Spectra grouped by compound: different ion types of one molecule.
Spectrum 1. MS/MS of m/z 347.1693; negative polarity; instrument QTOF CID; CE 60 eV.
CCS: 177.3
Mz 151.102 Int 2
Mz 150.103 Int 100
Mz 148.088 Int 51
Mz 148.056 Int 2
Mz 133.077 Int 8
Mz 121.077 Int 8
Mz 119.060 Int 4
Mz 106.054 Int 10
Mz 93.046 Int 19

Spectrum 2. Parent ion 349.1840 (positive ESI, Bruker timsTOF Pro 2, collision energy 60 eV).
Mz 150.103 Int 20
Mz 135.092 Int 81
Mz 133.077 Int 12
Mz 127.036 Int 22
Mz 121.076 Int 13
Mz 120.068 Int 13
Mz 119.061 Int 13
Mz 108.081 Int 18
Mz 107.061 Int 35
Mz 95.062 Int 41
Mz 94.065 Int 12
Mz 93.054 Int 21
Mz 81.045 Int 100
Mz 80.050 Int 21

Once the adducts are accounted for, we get 348.1766 from 347.1693 as [M-H]-, 348.1767 from 349.1840 as [M+H]+.
formula	C18H22F2N4O
fragments	from the [M-H]- precursor, 150.103 C8H12N3-; 148.088 C8H10N3-; 121.077 C7H9N2-; 106.054 C6H6N2-; 93.046 C5H5N2-
smiles	CC(CNC(=O)N1CCC(c2ccn[nH]2)CC1)c1ccc(F)cc1F
